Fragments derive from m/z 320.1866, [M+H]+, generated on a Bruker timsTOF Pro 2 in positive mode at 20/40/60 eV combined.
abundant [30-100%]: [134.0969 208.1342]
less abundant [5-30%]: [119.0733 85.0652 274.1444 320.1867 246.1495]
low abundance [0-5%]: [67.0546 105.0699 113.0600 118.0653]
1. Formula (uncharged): C18H25NO4
2. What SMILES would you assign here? CCOC(=O)C(Cc1ccccc1)N(C)C(=O)C1CCOCC1
